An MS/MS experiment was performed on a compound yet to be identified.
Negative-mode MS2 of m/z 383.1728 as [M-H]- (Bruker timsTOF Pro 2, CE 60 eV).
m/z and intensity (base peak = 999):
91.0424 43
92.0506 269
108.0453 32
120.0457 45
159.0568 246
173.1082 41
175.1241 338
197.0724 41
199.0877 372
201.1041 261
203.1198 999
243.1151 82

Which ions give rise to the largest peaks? 203.1198 C12H15N2O-, 199.0877 C12H11N2O-, 175.1241 C11H15N2-. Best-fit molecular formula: C20H24N4O4. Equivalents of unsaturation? 11. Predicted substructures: carboxylic acid, amide, benzene ring, piperidine, pyrazole. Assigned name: 1-{3-[3-(1-methyl-1H-pyrazol-4-yl)propanamido]benzoyl}piperidine-2-carboxylic acid. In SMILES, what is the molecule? Cn1cc(CCC(=O)Nc2cccc(C(=O)N3CCCCC3C(=O)O)c2)cn1.
